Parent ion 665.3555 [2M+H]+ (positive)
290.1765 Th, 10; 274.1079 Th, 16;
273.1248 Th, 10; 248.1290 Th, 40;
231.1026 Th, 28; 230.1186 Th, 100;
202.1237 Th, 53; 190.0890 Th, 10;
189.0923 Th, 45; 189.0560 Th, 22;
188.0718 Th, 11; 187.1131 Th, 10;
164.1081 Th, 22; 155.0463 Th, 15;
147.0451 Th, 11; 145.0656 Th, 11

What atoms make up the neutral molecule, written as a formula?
C18H24N2O4
Determine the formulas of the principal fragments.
274.1079 C15H16NO4+; 248.1290 C14H18NO3+; 231.1026 C14H15O3+; 230.1186 C14H16NO2+; 202.1237 C13H16NO+; 164.1081 C10H14NO+; 155.0463 C6H7N2O3+; 145.0656 C10H9O+
What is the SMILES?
CCCOc1ccc(C2NC(=O)NC(C)=C2C(=O)OC(C)C)cc1
Instrument:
Bruker timsTOF Pro 2
Collision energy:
60 eV
Collision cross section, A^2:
272.2
